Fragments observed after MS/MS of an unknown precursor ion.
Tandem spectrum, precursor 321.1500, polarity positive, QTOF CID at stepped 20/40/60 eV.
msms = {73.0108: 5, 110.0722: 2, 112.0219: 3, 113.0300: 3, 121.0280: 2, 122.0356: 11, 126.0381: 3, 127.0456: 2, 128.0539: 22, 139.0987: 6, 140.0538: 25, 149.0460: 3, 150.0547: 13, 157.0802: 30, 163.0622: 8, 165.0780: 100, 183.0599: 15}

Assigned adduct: [M+H]+. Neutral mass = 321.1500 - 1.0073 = 320.1427 Da.
Tolerance 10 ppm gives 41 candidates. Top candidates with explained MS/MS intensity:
C11H21FN6O2S -1.1 ppm, 96%
C14H20N6OS +2.5 ppm, 100%
C12H25N4O2PS -2.7 ppm, 96%
Top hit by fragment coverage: C14H20N6OS [+2.5 ppm, RDBE 8]
Taking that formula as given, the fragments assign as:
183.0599 C8H11N2OS+, loss of C6H10N4
165.0780 C7H9N4O+, loss of C7H12N2S
163.0622 C7H7N4O+, loss of C7H14N2S
157.0802 C7H13N2S+, loss of C7H8N4O
150.0547 C6H6N4O+, loss of C8H15N2S
140.0538 C7H10NS+, loss of C7H11N5O
139.0987 C6H11N4+, loss of C8H10N2OS
128.0539 C6H10NS+, loss of C8H11N5O
122.0356 C5H4N3O+, loss of C9H17N3S
Compound: 1-[2-(dimethylamino)pyrimidin-5-yl]-3-[2-(5-methyl-1,3-thiazol-2-yl)propyl]urea. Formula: C14H20N6OS. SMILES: N(CC(C)c1ncc(C)s1)C(=O)Nc1cnc(N(C)C)nc1.
